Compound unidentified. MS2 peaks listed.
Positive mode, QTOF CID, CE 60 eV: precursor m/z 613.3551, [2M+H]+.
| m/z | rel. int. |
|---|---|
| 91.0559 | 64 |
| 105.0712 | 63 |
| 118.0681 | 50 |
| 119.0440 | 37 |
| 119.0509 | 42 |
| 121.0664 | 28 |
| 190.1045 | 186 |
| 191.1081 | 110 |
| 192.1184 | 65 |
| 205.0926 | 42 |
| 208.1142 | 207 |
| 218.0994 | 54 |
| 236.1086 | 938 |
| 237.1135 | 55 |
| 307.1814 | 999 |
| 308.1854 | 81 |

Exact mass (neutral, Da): 306.1744. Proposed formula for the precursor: C34H47F2N4O4+. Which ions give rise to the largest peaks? 307.1814 C17H24FN2O2+; 236.1086 C13H15FNO2+; 192.1184 C12H15FN+. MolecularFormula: C17H23FN2O2. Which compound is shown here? [(2S,4S)-4-fluoro-1-{4-[(pyrrolidin-1-yl)methyl]benzoyl}pyrrolidin-2-yl]methanol. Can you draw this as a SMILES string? O=C(c1ccc(CN2CCCC2)cc1)N1CC(F)CC1CO.
